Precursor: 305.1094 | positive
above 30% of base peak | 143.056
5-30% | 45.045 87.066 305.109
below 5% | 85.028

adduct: [M+H]+
formula: C10H16N4O7
class: Organooxygen compounds
smiles: Nc1nc(=O)c(OC2OC(CO)C(O)C(O)C2O)c(N)[nH]1
name: Vicine
instrument: Orbitrap ID-X
collision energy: merged NCE 20/30/60
